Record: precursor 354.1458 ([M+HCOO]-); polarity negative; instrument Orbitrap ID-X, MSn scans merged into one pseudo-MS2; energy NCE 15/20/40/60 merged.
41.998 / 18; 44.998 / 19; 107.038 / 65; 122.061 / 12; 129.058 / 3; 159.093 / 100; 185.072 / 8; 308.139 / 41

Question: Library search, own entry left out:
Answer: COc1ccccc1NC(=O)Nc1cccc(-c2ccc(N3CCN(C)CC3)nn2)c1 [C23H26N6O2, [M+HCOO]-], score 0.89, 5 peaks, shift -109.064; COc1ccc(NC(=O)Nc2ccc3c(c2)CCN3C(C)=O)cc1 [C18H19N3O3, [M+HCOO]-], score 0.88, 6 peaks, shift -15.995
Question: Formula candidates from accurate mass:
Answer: C10H20F5N3O2 (+0.1 ppm), C18H19N3O2 (-0.4 ppm), C10H23N5O4S (+1.7 ppm), C15H20FN3O3 (-4.1 ppm); 14 CHNOPSFCl formulas within 5 ppm
Question: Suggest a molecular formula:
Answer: C18H19N3O2
Question: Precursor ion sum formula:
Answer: C19H20N3O4-
Question: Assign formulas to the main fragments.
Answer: 308.139 C18H18N3O2-, 159.093 C10H11N2-, 107.038 C6H5NO-
Question: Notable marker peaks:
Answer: 41.998 = cyanate
Question: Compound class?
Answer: Benzenoids / Benzene and substituted derivatives
Question: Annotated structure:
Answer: COc1ccccc1NC(=O)NCCc1c[nH]c2ccccc12
